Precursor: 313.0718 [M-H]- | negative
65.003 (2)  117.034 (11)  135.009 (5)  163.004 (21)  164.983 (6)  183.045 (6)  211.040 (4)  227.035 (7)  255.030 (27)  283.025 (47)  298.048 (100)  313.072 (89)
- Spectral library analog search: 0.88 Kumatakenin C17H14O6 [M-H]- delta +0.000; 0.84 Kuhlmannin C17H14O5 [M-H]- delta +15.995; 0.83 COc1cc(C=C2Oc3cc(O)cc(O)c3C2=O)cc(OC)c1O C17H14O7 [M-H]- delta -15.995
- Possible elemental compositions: C17H14O6 (+0.1 ppm), C11H15FN6S2 (+2.3 ppm), C12H15ClN4O4 (+2.8 ppm); 35 CHNOPSFCl formulas within 5 ppm
- Chemical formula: C17H14O6
- How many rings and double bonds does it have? 11
- Assigned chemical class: Phenylpropanoids and polyketides > Flavonoids
- Biosynthetic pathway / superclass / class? Shikimates and Phenylpropanoids > Flavonoids
- Annotated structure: Oc1cc2oc(-c3ccc(OC)cc3)cc(=O)c2c(O)c1OC
- Annotated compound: Pectolinarigenin
- Typical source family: Asteraceae
- Which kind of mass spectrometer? Orbitrap ID-X
- CE: merged NCE 20/30/60
